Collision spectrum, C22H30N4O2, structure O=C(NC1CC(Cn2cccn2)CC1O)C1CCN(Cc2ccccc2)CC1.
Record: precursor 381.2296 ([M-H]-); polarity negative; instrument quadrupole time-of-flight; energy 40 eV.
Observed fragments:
67.0291 100
217.1339 65
311.1756 33
363.2185 10
379.2202 6
381.2280 8
CCS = 207.4
